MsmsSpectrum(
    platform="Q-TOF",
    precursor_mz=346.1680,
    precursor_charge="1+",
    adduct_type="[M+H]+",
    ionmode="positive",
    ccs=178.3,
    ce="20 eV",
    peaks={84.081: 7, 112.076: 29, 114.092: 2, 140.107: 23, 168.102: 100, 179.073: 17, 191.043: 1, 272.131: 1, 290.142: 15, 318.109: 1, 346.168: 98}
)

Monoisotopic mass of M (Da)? 345.1601
Deduce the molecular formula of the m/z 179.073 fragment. C8H8FN4+
Molecular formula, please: C17H20FN5O2
Can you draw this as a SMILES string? CCC(=O)N1CCCC(C(=O)Nc2nc(-c3ccccc3F)n[nH]2)C1
Structure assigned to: N-[3-(2-fluorophenyl)-1H-1,2,4-triazol-5-yl]-1-propanoylpiperidine-3-carboxamide
